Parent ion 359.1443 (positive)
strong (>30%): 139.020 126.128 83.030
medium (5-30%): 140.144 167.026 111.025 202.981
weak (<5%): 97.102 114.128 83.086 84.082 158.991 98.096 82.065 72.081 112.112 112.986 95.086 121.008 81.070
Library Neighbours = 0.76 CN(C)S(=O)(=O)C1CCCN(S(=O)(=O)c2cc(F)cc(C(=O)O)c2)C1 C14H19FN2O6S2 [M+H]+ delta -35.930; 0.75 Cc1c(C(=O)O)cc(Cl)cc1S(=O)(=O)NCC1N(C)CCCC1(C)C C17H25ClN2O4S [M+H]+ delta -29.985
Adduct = [M+H]+
Formula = C16H23FN2O4S
Fragments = 140.144 C9H18N+; 139.020 C7H4FO2+; 126.128 C8H16N+
Name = 3-{[2-(3,3-dimethylpiperidin-1-yl)ethyl]sulfamoyl}-5-fluorobenzoic acid
Smiles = CC1(C)CCCN(CCNS(=O)(=O)c2cc(F)cc(C(=O)O)c2)C1
Instrument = Bruker timsTOF Pro 2
Collision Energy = 60 eV
Ccs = 180.8
